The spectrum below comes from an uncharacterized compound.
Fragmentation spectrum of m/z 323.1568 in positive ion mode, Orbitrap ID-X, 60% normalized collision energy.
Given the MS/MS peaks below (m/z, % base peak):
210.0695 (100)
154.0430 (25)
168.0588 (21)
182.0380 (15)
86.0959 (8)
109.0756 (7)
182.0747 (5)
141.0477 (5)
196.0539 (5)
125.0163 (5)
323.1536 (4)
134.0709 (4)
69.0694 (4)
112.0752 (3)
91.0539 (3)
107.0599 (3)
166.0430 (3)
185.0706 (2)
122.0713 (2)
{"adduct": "[M+H]+", "neutral_mass": "322.1504", "precursor_ion": "C20H23N2S+", "fragments": "86.0959 C5H12N+; 69.0694 C5H9+", "diagnostic_ions": "91.0539 = benzyl/tropylium", "formula": "C20H22N2S", "rdbe": "11", "groups": "tertiary amine; nitrile; benzene ring", "smiles": "CN(C)CCCC1c2ccccc2Sc2ccccc2C1C#N"}
